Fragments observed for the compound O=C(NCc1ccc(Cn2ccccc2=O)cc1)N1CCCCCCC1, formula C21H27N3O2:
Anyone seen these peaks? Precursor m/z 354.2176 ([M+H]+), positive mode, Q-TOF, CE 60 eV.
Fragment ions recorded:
over 30%: m/z 95.0864 112.1124 114.1284 140.1073
5 to 30%: m/z 69.0709 84.0817 91.0546 94.0659 96.0458 97.1018 98.0605 98.0967 103.0552 104.0625 122.0967 198.0924
up to 5%: m/z 83.0736 85.0532 123.0807 198.1014
